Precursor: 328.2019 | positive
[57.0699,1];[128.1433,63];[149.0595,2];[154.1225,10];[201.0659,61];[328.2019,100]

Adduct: [M+H]+
Neutral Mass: 327.1947
Candidate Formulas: C19H25N3O2 (-0.2 ppm), C10H27FN7O2P (-0.5 ppm), C9H23F2N9O2 (+1.1 ppm), C16H29ClF3N (+1.7 ppm), C12H22FN9O (+4.6 ppm); 13 CHNOPSFCl formulas within 5 ppm
Formula: C19H25N3O2
Fragments: 201.0659 C11H9N2O2+; 154.1225 C9H16NO+; 128.1433 C8H18N+
Smiles: Cn1ccc2ccc(NC(=O)N3CCC(C(C)(C)C)C3)cc2c1=O
Instrument: Orbitrap ID-X
Collision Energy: NCE 20
